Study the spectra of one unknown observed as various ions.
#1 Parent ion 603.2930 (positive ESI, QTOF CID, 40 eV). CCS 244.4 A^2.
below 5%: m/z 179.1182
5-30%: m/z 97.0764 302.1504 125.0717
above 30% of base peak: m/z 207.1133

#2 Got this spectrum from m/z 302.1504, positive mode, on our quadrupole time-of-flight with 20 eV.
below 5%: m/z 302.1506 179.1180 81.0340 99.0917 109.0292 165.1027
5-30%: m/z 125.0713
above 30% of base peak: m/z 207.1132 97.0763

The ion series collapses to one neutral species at 301.1429 from 603.2930 as [2M+H]+, 301.1431 from 302.1504 as [M+H]+.
Q: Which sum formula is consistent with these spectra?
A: C16H19N3O3
Q: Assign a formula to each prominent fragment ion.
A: from the [M+H]+ precursor, 207.1132 C11H15N2O2+, 179.1180 C10H15N2O+, 125.0713 C6H9N2O+, 97.0763 C5H9N2+
Q: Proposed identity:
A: 1-{[5-(3-methylpiperazine-1-carbonyl)furan-2-yl]methyl}-1,2-dihydropyridin-2-one
Q: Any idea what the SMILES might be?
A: CC1CN(C(=O)c2ccc(Cn3ccccc3=O)o2)CCN1
